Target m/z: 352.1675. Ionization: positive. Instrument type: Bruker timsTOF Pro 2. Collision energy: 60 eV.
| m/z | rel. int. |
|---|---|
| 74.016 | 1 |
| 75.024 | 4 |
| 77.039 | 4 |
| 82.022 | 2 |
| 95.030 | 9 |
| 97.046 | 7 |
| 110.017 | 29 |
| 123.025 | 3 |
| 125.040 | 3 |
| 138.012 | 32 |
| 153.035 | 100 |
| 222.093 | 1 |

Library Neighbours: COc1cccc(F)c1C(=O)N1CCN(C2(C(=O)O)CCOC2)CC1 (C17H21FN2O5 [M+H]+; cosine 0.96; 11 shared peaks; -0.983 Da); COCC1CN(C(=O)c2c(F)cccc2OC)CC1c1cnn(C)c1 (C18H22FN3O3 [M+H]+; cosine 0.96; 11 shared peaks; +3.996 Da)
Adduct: [M+H]+
Candidate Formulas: C9H24ClF2N7O3 (+1.4 ppm), C17H22FN3O4 (+2.2 ppm), C15H27F2N3S2 (-3.5 ppm); 51 CHNOPSFCl formulas within 10 ppm
Formula: C17H22FN3O4
Fragments: 153.035 C8H6FO2+, 97.046 C6H6F+, 95.030 C6H4F+
Rdbe: 8
Groups: amide; methoxy; tertiary amine; benzene ring; piperazine; aryl fluoride
Smiles: O=C(N)C1(N2CCN(C(=O)c3c(F)cccc3OC)CC2)CCOC1
Name: 3-[4-(2-fluoro-6-methoxybenzoyl)piperazin-1-yl]oxolane-3-carboxamide
